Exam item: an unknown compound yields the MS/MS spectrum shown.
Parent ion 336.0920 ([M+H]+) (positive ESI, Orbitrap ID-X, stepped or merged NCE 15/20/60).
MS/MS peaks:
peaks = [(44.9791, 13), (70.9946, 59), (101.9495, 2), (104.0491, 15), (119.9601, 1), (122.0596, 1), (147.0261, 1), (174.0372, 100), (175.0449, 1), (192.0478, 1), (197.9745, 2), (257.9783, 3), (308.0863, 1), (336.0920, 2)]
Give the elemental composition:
C17H13N5OS
Top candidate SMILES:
c1ccc(-c2nc(COc3cccc(-n4cnnn4)c3)cs2)cc1
